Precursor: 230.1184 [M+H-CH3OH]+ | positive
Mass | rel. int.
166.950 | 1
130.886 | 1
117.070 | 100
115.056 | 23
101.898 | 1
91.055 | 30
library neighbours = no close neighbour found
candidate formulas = C15H19NO3 (+3.2 ppm), C13H21F2NS (+4.1 ppm), C13H16FN5 (-6.3 ppm), C9H20N5O2P (+7.2 ppm), C10H19F4NO2 (+8.2 ppm); 10 CHNOPSFCl formulas within 10 ppm
formula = C15H19NO3
precursor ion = C14H16NO2+
fragments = 117.070 C9H9+; 115.056 C9H7+; 91.055 C7H7+
diagnostic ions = 91.055 = benzyl/tropylium
name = methyl 2-[1-(2,3-dihydro-1H-inden-1-yl)-N-methylformamido]propanoate
smiles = COC(=O)C(C)N(C)C(=O)C1CCc2ccccc21
instrument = Bruker timsTOF Pro 2
collision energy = stepped 20/40/60 eV
ccs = 149.6
